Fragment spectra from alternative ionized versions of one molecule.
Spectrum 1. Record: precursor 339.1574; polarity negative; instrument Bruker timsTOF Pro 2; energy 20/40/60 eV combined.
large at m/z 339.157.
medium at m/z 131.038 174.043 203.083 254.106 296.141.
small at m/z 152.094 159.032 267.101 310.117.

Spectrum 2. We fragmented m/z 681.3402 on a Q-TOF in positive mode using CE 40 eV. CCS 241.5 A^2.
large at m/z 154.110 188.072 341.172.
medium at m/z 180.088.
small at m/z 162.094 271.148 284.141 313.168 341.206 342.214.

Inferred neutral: 340.1647 from 339.1574 as [M-H]-; 340.1665 from 681.3402 as [2M+H]+
- Which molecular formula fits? C17H20N6O2
- Main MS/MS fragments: from the [2M+H]+ precursor, 341.172 C17H21N6O2+, 188.072 C11H10NO2+, 180.088 C7H10N5O+, 154.110 C6H12N5+
- Deduced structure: CCOc1ccc2cc(C(=O)N3CCCC(c4nnn[nH]4)C3)[nH]c2c1
- Assigned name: 6-ethoxy-2-[3-(1H-1,2,3,4-tetrazol-5-yl)piperidine-1-carbonyl]-1H-indole
